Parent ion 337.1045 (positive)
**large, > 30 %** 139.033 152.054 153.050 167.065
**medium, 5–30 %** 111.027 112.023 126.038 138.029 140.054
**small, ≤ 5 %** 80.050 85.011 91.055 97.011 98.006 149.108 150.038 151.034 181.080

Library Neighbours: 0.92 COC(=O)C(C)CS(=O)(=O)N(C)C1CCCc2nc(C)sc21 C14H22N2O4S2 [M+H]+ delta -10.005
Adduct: [M+H]+
Neutral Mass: 336.0966
Formula: C16H20N2O2S2
Fragments: 167.065 C8H11N2S+, 152.054 C8H10NS+, 150.038 C8H8NS+, 140.054 C7H10NS+, 139.033 C6H7N2S+, 126.038 C6H8NS+, 112.023 C5H6NS+, 111.027 C6H7S+
Groups: sulfonamide; benzene ring; thiazole
Smiles: Cc1ccc(S(=O)(=O)N(C)C2CCCc3nc(C)sc32)cc1
Instrument: Bruker timsTOF Pro 2
Collision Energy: 60 eV
Ccs: 178.0
